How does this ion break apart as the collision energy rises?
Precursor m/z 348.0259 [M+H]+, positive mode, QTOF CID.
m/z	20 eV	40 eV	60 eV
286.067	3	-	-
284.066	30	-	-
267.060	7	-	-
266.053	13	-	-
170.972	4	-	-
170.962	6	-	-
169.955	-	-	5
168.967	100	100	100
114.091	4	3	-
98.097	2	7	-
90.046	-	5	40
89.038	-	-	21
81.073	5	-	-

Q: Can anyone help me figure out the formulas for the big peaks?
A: 90.046 C7H6+, 89.038 C7H5+
Q: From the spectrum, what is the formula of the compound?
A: C13H18BrNO3S
Q: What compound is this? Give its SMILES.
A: O=S(=O)(Cc1ccc(Br)cc1)NC1CCCCC1O
